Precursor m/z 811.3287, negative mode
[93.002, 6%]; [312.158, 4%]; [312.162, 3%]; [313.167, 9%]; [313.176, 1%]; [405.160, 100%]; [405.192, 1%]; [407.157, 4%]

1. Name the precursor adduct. [2M-H]-
2. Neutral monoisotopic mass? 406.1675
3. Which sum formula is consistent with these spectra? C19H26N4O4S
4. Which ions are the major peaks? 405.160 C19H25N4O4S-, 313.167 C17H21N4O2-, 93.002 C2H5O2S-
5. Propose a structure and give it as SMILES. CCS(=O)(=O)Nc1ccc(NC(=O)C2CCOC2c2ccnn2C(C)C)cc1
6. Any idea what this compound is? (2S,3S)-N-(4-ethanesulfonamidophenyl)-2-[1-(propan-2-yl)-1H-pyrazol-5-yl]oxolane-3-carboxamide
7. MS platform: Bruker timsTOF Pro 2
8. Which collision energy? 60 eV
9. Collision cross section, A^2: 282.0
